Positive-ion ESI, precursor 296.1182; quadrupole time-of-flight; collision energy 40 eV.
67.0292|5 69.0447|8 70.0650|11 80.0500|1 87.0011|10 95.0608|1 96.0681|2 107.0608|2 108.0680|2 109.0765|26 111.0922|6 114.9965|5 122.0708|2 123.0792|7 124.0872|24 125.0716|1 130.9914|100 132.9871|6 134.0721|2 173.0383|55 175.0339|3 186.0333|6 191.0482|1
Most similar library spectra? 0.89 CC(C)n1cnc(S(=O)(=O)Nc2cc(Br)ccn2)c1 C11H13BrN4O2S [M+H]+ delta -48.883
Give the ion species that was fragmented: [M+H]+
Top-ranked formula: C12H17N5O2S
Annotate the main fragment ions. 173.0383 C6H9N2O2S+, 130.9914 C3H3N2O2S+, 124.0872 C6H10N3+, 109.0765 C6H9N2+, 87.0011 C2H3N2S+
Deduced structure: n1c(C)cc(C)nc1NS(=O)(=O)c1cn(C(C)C)cn1
